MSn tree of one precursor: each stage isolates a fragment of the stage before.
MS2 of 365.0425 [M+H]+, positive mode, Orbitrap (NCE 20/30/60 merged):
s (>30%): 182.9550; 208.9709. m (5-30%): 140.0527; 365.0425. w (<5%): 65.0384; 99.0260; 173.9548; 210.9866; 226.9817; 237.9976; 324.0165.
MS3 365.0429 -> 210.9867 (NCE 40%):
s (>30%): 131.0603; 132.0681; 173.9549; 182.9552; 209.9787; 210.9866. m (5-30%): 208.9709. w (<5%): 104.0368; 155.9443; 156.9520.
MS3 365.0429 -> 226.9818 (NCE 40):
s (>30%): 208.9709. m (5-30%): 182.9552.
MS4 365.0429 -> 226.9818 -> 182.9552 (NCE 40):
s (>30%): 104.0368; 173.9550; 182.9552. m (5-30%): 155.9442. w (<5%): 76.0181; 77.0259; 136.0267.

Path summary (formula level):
C15H18BrN4S+ -(C7H10N2S)-> C8H8BrN2+
Formula	C15H17BrN4S
Smiles	c12cc(Br)ccn1cc(CNCCc1sc(C)nc1C)n2
